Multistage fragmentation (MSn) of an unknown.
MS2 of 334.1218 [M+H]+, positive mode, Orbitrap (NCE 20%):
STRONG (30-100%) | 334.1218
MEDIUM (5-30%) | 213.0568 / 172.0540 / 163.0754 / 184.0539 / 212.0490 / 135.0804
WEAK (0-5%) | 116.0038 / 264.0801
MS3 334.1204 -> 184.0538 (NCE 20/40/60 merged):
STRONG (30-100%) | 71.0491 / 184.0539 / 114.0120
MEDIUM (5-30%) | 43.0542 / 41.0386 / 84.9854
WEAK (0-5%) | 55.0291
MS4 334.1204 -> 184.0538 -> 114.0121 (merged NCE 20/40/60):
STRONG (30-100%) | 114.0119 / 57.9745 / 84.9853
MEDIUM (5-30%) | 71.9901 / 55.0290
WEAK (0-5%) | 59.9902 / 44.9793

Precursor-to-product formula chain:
C16H20N3O3S+ -(C9H10O2)-> C7H10N3OS+ -(C4H6O)-> C3H4N3S+
formula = C16H19N3O3S
smiles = Cc1cccc(C)c1OCC(=O)Nc1nnc(C2CCCO2)s1
